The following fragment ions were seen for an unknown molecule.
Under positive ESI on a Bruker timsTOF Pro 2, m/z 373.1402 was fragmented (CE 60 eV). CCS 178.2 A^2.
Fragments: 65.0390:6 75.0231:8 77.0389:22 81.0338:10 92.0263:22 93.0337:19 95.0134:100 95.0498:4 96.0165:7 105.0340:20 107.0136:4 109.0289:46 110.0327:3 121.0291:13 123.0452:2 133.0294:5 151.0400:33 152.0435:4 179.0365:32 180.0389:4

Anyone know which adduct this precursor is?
[M+H]+
Elemental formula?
C19H20N2O6
Translate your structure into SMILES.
O=C(O)COc1cccc(C(=O)NC2CCN(C(=O)c3ccoc3)CC2)c1
Structure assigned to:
2-(3-{[1-(furan-3-carbonyl)piperidin-4-yl]carbamoyl}phenoxy)acetic acid
